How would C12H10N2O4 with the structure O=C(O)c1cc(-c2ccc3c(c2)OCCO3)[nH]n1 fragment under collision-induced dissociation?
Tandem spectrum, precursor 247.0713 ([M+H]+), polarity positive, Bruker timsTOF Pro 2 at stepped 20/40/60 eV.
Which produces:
- low abundance (below 5%): 156.045 [C10H6NO+]
- less abundant (5-30%): 91.055 [C7H7+], 102.035, 130.031, 146.061, 148.040, 174.056
- abundant (above 30% of base peak): 229.062 [C12H9N2O3+]
Collision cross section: 156.8
